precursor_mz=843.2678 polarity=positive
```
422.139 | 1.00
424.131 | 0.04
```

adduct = [2M+H]+
formula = C19H23N3O6S
instrument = Bruker timsTOF Pro 2
collision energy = 20 eV
ccs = 271.2
